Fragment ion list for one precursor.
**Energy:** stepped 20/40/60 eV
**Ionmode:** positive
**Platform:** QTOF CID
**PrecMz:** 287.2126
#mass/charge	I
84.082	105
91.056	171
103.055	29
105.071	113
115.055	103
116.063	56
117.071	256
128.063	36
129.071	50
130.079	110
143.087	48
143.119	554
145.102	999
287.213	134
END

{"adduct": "[M+H]+", "diagnostic_ions": "91.056 = benzyl/tropylium; 84.082 = tetrahydropyridinium (piperidine type)", "formula": "C18H26N2O", "rdbe": "7", "smiles": "CC(=O)NC1CCN(C2CCCCc3ccccc32)CC1"}
